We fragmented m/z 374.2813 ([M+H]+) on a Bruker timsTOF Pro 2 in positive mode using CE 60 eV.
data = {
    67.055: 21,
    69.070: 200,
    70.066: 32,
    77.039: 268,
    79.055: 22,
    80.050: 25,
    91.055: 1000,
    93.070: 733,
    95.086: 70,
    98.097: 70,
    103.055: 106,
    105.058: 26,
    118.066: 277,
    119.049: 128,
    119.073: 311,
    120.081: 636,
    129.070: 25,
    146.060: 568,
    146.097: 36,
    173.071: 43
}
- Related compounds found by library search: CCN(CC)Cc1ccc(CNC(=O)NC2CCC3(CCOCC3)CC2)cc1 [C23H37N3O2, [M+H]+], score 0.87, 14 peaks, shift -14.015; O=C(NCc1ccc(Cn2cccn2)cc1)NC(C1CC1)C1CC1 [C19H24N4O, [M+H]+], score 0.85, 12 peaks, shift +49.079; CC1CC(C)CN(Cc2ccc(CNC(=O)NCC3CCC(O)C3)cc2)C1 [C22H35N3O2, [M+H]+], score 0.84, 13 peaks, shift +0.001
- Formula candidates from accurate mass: C19H36FN3O3 (-0.1 ppm), C22H35N3O2 (+2.9 ppm), C17H33F2N7 (-6.8 ppm), C27H35N (-7.8 ppm); 15 CHNOPSFCl formulas within 10 ppm
- From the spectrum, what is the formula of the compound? C22H35N3O2
- Ion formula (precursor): C22H36N3O2+
- Neutral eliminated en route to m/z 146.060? C13H28N2O
- Molecular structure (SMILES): CC1CC(NC(=O)NCc2ccc(CN3CCCCC3C)cc2)CC(C)O1
